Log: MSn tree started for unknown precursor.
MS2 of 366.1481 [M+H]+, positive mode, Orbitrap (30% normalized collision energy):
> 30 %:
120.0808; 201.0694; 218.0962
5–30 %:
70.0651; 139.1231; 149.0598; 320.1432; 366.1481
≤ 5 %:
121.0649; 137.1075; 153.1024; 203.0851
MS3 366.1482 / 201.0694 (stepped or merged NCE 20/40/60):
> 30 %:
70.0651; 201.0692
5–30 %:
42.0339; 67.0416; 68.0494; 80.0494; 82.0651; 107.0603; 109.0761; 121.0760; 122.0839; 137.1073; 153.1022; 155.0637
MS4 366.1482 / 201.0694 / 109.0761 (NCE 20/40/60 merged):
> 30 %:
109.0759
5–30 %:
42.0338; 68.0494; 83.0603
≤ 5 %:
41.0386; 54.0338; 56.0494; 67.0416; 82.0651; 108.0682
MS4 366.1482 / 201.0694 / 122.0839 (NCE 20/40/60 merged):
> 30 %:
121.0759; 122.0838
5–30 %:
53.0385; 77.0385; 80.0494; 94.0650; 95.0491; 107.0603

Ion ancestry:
C17H24N3O4S+, minus C9H11NO2 gives C8H13N2O2S+, minus C2H4O2S gives C6H9N2+
C17H24N3O4S+, minus C9H11NO2 gives C8H13N2O2S+, minus CH3O2S gives C7H10N2+
- Predicted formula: C17H23N3O4S
- Tentative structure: CCc1nn(C)c(CC)c1S(=O)(=O)NC(C(=O)O)c1cccc(C)c1
